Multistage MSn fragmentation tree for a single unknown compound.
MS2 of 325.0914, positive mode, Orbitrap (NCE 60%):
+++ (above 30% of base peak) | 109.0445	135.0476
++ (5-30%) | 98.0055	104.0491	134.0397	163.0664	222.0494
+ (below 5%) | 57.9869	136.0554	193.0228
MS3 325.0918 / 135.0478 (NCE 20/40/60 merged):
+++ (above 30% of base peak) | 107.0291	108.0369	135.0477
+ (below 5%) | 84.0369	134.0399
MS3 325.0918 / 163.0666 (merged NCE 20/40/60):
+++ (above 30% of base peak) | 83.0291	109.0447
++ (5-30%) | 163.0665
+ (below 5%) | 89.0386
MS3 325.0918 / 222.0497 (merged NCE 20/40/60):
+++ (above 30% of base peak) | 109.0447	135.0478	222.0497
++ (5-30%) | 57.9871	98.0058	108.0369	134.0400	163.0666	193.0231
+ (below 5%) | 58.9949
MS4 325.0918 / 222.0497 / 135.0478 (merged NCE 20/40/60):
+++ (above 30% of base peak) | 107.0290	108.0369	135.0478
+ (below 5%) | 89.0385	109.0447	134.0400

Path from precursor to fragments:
C17H14FN4S+, minus C7H5N gives C10H9FN3S+
Question: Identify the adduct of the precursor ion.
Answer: [M+H]+
Question: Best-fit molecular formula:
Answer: C17H13FN4S
Question: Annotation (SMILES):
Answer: Fc1ccc(Cc2nc3n(n2)N=C(c2ccccc2)CS3)cc1
